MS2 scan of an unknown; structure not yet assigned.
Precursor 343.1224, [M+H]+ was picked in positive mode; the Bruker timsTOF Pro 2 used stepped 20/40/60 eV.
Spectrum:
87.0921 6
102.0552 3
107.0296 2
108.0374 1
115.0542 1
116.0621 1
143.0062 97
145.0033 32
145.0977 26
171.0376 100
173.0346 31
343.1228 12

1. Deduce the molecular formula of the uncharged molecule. C16H20ClFN2O3
2. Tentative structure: CC(C)(C(=O)N1CCN(C(=O)CO)CC1)c1ccc(Cl)cc1F
